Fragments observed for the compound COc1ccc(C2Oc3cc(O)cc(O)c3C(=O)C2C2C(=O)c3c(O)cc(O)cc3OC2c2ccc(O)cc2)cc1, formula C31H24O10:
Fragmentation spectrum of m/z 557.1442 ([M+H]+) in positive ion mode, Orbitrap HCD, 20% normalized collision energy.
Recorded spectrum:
121.065 6
153.018 100
213.092 2
245.082 3
285.078 2
405.133 2
